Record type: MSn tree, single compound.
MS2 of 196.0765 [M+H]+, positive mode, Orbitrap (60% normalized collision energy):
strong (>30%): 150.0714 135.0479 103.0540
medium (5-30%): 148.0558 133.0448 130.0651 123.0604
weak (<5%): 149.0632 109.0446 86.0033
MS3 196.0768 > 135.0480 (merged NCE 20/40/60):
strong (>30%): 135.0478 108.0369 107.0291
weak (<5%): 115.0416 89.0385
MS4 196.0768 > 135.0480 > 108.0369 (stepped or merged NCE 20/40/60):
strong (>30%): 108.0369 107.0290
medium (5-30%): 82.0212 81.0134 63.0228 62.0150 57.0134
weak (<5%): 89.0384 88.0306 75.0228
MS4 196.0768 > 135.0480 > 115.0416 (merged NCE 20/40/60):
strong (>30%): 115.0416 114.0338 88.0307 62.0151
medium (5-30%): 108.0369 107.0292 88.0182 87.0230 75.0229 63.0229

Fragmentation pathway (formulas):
C10H11FNO2+ -(C2H5O2)-> C8H6FN+ -(CHN)-> C7H5F+
C10H11FNO2+ -(C2H5O2)-> C8H6FN+ -(FH)-> C8H5N+
{"formula": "C10H10FNO2", "name": "6-fluoro-1,2,3,4-tetrahydroquinoline-3-carboxylic acid", "smiles": "O=C(O)C1CNc2ccc(F)cc2C1"}
